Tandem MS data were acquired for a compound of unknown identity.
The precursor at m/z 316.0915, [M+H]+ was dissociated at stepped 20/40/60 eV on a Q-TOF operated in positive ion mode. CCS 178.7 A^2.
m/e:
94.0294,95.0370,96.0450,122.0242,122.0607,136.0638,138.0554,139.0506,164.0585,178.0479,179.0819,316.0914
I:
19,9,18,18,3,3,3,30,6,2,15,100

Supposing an [M+H]+ ion, M works out to 316.0915 - 1.0073 = 315.0842 Da.
Formula: C13H12F3N3O3, +3.6 ppm, RDBE 8 (one of 56 candidates at 10 ppm).
My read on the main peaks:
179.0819 C9H11N2O2+, loss of C4H2F3NO
139.0506 C6H7N2O2+, loss of C7H6F3NO
122.0242 C6H4NO2+, loss of C7H9F3N2O
96.0450 C5H6NO+, loss of C8H7F3N2O2
95.0370 C5H5NO+, loss of C8H8F3N2O2
The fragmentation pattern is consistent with CC(C)(NC(=O)c1cncc(O)c1)c1cc(C(F)(F)F)on1, formula C13H12F3N3O3.
